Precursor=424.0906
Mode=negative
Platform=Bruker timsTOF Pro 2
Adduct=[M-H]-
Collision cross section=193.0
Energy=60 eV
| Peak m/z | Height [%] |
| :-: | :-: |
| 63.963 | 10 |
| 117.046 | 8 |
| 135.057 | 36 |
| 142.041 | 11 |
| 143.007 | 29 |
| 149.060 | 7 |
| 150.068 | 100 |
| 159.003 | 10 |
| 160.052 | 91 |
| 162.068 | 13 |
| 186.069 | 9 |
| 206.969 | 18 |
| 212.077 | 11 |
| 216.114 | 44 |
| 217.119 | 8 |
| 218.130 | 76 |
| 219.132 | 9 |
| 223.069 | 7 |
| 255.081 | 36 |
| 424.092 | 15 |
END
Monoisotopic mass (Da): 425.0976. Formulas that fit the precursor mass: C11H21FN9O2PS2 (-0.6 ppm), C19H21ClFN3O3S (+0.6 ppm), C21H20N3O3PS (+3.7 ppm), C13H16N9O6P (+4.1 ppm); 233 CHNOPSFCl formulas within 10 ppm. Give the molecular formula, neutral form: C19H21ClFN3O3S. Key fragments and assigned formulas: 218.130 C12H16N3O-, 216.114 C12H14N3O-, 160.052 C8H6N3O-, 150.068 C7H8N3O-, 143.007 C7H5ClF-. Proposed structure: Cc1cc(S(=O)(=O)Nc2cc(C(N)=O)ccc2N2CCCCC2)c(Cl)cc1F.
